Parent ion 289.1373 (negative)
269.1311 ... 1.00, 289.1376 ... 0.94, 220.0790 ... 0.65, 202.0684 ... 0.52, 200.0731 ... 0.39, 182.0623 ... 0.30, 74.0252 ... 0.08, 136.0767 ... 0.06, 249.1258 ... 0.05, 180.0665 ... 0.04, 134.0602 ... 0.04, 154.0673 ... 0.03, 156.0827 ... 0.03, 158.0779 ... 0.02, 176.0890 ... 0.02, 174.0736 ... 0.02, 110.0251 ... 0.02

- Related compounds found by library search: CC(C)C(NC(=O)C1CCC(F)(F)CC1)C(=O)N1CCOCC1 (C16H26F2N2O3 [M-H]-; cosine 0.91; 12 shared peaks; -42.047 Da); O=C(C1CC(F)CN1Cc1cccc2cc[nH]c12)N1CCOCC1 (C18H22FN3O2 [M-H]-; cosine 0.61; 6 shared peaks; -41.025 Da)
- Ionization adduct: [M-H]-
- Predicted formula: C13H20F2N2O3
- Annotated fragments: 269.1311 C13H18FN2O3-; 220.0790 C9H12F2NO3-; 202.0684 C9H10F2NO2-; 182.0623 C9H9FNO2-; 136.0767 C8H10NO-
- Compound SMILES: C1COCCN1C(=O)CNC(=O)C1CCC(F)(F)CC1
- Name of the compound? 4,4-difluoro-N-[2-(morpholin-4-yl)-2-oxoethyl]cyclohexane-1-carboxamide
- Which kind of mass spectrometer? Bruker timsTOF Pro 2
- CE: stepped 20/40/60 eV
- Collision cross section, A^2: 165.1
